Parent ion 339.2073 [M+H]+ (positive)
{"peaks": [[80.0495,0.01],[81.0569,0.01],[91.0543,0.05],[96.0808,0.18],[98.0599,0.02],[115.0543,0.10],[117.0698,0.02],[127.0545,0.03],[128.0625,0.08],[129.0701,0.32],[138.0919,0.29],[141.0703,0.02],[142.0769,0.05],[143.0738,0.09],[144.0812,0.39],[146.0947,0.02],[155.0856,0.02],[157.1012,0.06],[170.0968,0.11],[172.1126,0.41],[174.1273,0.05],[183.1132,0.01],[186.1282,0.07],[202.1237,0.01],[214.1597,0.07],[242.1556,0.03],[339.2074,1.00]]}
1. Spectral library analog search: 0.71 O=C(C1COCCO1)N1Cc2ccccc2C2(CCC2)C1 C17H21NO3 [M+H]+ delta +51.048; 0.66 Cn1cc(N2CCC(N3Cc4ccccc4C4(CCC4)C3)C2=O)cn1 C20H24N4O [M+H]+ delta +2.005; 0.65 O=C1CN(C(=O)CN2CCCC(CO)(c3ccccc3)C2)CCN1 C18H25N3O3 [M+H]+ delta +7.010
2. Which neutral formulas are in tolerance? C18H27FN2O3 (-1.6 ppm), C21H26N2O2 (+1.8 ppm), C13H31ClN6S (-5.7 ppm), C14H23FN8O (+6.3 ppm), C17H22N8 (+9.7 ppm); 29 CHNOPSFCl formulas within 10 ppm
3. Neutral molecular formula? C21H26N2O2
4. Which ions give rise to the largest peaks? 172.1126 C12H14N+, 144.0812 C10H10N+, 138.0919 C8H12NO+, 129.0701 C10H9+, 96.0808 C6H10N+
5. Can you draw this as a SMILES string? Cc1noc(C)c1C(C)(C)C(=O)N1Cc2ccccc2C2(CCC2)C1
6. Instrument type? Bruker timsTOF Pro 2
7. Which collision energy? 20/40/60 eV combined
8. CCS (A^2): 178.0
